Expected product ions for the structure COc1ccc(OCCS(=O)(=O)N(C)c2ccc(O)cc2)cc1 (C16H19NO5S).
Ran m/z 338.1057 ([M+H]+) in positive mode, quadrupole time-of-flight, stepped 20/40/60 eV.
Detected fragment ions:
    94.041/8%
    122.060/50%
    123.068/100%
    135.067/20%
    150.092/27%
    214.053/7%
    274.143/6%
    338.106/11%
CCS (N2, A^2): 174.4
